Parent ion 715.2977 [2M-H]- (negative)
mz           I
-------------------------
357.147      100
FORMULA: C19H22N2O5
PRECURSOR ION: C38H43N4O10-
FRAGMENTS: 357.147 C19H21N2O5-
INSTRUMENT: Bruker timsTOF Pro 2
COLLISION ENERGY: 20 eV
CCS: 269.4
